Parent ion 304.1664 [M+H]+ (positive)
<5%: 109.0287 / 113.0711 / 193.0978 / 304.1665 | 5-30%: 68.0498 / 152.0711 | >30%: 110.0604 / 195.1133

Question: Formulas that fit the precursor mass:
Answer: C13H22FN3O4 (-1.0 ppm), C8H23ClFN7O2 (+1.8 ppm), C16H21N3O3 (+2.7 ppm), C11H22ClN7O (+5.6 ppm); 20 CHNOPSFCl formulas within 10 ppm
Question: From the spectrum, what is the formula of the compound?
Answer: C16H21N3O3
Question: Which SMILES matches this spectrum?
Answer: Cc1ccoc1C(=O)N1CCN(Cc2c(C)noc2C)CC1
Question: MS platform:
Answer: Bruker timsTOF Pro 2
Question: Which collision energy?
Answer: 20 eV
Question: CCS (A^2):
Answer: 176.2
